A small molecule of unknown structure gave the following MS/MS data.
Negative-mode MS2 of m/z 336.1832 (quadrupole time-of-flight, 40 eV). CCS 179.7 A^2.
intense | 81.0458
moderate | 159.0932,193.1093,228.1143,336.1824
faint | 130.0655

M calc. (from [M-H]-): 336.1832 + 1.0073 = 337.1905 Da
Within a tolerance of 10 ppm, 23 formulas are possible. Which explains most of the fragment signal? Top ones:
C11H25ClFN9 -0.2 ppm, 92%
C19H23N5O +0.6 ppm, 100%
C16H24FN5O2 -2.7 ppm, 100%
C16H27N5OS -9.4 ppm, 100%
Equal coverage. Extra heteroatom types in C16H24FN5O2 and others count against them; C19H23N5O stands (+0.6 ppm, RDBE 11).
Interpreting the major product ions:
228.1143 C13H14N3O-, loss of C6H8N2
193.1093 C9H13N4O-, loss of C10H9N
159.0932 C10H11N2-, loss of C9H11N3O
81.0458 C4H5N2-, loss of C15H17N3O
Give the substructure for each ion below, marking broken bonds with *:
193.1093 *NC(=O)CN1CC(n2cc(C)cn2)C1
159.0932 *NCCc1c[nH]c2ccccc12
81.0458 *n1cc(C)cn1
Candidate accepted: Cc1cnn(C2CN(CC(=O)NCCc3c[nH]c4ccccc34)C2)c1, C19H23N5O.
